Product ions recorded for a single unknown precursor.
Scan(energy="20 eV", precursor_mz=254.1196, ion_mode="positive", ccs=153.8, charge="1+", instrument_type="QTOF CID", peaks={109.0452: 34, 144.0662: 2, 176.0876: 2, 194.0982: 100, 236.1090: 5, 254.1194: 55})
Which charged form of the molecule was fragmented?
[M+H]+
What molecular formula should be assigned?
C13H16FNO3
SMILES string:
COC(=O)C1CC(O)CN1Cc1cccc(F)c1
